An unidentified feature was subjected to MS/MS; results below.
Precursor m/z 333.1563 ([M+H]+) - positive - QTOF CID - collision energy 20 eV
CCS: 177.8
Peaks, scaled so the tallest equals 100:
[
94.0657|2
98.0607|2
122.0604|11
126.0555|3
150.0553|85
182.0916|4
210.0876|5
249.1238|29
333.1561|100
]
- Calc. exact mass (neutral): 332.1485
- What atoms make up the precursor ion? C16H21N4O4+
- Which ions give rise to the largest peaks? 249.1238 C13H17N2O3+; 150.0553 C8H8NO2+; 122.0604 C7H8NO+
- Determine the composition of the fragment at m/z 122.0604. C7H8NO+
- Assign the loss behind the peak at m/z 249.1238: C3H4N2O
- State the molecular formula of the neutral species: C16H20N4O4
- Rings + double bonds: 9
- Which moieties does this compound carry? amide, morpholine
- Tentative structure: Cc1noc(C2C(C)OCCN2C(=O)c2oc(C3CC3)nc2C)n1
- Exam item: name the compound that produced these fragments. (2R,3S)-4-(2-cyclopropyl-4-methyl-1,3-oxazole-5-carbonyl)-2-methyl-3-(3-methyl-1,2,4-oxadiazol-5-yl)morpholine
